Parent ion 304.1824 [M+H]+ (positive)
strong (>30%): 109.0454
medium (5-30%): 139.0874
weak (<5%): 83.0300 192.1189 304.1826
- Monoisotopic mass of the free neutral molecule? 303.1747
- Formulas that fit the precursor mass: C17H22FN3O (+1.4 ppm), C15H27FNO2P (-4.0 ppm), C20H21N3 (+5.2 ppm), C11H24F3N3O3 (-6.1 ppm); 16 CHNOPSFCl formulas within 10 ppm
- Write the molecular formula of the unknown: C17H22FN3O
- Annotate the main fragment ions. 139.0874 C7H11N2O+, 109.0454 C7H6F+
- Key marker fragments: 109.0454 = fluorobenzyl
- Proposed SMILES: OCCn1nccc1C1CCN(Cc2cccc(F)c2)CC1
- Instrument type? Bruker timsTOF Pro 2
- Energy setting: 40 eV
- CCS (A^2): 177.2
